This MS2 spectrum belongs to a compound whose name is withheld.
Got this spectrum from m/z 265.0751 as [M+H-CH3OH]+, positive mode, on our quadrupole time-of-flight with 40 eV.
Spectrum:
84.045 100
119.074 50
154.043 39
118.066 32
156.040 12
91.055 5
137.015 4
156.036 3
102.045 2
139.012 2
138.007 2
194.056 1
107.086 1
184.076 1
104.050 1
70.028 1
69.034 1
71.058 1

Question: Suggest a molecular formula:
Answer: C14H17ClN2O3
Question: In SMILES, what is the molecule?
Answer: COC(CNC(=O)C1CCC(=O)N1)c1cccc(Cl)c1
